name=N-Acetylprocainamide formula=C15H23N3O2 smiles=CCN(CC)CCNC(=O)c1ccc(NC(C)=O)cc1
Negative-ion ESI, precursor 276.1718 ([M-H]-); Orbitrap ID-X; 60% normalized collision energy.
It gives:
pic 92.0500 / 100 C6H6N-, pic 133.0525 / 57 C8H7NO-, pic 189.0660 / 52 C10H9N2O2-, pic 147.0557 / 28 C8H7N2O-, pic 122.0244 / 14, pic 147.0683 / 13 C9H9NO-
